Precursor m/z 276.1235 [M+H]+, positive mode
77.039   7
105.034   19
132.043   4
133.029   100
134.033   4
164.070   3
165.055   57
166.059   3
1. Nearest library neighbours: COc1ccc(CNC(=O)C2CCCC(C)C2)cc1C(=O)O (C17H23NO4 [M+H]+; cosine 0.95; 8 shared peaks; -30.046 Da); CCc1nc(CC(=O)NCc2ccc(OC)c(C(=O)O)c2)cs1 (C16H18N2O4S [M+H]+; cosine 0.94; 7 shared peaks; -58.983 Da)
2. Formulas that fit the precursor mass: C10H20F3NO2S (-1.7 ppm), C15H17NO4 (+1.7 ppm), C15H18ClN3 (-9.8 ppm); 18 CHNOPSFCl formulas within 10 ppm
3. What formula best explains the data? C15H17NO4
4. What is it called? 5-{[(cyclopent-3-en-1-yl)formamido]methyl}-2-methoxybenzoic acid
5. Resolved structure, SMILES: COc1ccc(CNC(=O)C2CC=CC2)cc1C(=O)O
6. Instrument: Bruker timsTOF Pro 2
7. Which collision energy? 40 eV
